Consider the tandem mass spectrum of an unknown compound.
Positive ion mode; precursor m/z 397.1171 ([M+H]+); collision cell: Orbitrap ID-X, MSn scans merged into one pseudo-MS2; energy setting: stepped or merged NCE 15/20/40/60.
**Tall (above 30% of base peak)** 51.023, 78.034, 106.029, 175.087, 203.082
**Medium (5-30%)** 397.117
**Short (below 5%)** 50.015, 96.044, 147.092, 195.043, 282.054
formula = C19H17ClN6O2
rdbe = 14
groups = amide; pyridine; pyrrolidine; pyrazole; aryl chloride
smiles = O=C(Nc1ccn(-c2ncccc2Cl)n1)C1CCCN1C(=O)c1ccncc1
